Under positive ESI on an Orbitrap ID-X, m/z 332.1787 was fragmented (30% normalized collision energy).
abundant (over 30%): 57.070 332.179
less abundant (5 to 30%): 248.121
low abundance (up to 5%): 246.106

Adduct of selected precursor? [M+H]+
What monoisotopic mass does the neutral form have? 331.1718
Neutral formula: C18H25N3OS
What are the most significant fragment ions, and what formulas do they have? 248.121 C13H18N3S+, 246.106 C13H16N3S+, 57.070 C4H9+
Proposed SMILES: Cc1ccc(C)c2sc(N3CCN(C(=O)C(C)(C)C)CC3)nc12
